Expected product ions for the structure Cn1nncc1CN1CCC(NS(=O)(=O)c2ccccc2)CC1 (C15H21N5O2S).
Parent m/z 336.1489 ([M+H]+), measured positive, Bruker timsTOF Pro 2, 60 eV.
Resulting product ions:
68.0504 2
77.0395 100
82.0660 7
84.0567 14
84.0817 5
94.0657 3
96.0561 5
96.0813 7
97.0768 8
111.0921 87
125.0059 4
141.0008 11
Collision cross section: 183.4
